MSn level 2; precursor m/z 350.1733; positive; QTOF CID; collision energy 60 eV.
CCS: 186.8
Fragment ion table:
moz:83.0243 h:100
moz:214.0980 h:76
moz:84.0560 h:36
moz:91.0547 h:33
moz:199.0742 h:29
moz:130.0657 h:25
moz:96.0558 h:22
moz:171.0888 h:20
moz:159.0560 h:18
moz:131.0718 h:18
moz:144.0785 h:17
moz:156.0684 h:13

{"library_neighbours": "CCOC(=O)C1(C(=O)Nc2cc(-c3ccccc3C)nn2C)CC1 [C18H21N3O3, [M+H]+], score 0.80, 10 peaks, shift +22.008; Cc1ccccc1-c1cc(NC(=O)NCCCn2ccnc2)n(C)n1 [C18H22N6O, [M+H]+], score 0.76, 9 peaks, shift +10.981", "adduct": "[M+H]+", "neutral_mass": "349.1651", "formula": "C18H19N7O", "fragments": "214.0980 C12H12N3O+, 199.0742 C9H7N6+, 96.0558 C4H6N3+, 91.0547 C7H7+, 84.0560 C3H6N3+", "smiles": "Cc1ccccc1-c1cc(NC(=O)Nc2ccn(CCC#N)n2)n(C)n1"}
